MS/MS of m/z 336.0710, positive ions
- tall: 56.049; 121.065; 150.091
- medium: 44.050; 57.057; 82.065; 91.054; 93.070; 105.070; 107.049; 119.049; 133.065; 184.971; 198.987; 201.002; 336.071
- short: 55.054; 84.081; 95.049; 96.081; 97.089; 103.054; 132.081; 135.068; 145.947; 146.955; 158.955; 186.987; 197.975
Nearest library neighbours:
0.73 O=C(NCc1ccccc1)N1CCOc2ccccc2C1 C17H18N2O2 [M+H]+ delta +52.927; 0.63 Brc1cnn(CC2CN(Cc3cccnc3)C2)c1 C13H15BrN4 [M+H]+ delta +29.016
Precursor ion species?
[M+H]+
Write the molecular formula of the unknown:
C15H18BrN3O
Formula, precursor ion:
C15H19BrN3O+
Resolved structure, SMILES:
Brc1cnn(CC2CN(CCOc3ccccc3)C2)c1
MS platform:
Orbitrap ID-X
Which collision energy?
45% (normalized)
